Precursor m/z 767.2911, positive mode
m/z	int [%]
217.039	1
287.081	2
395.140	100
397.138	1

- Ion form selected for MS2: [2M+Na]+
- Molecular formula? C20H24N2O3S
- Precursor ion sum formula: C40H48N4NaO6S2+
- SMILES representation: O(c1ccc(C)cc1)C1CCN(C(=O)c2csc(C3CCCO3)n2)CC1
- Instrument: Bruker timsTOF Pro 2
- Energy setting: 60 eV
- Collision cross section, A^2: 287.5
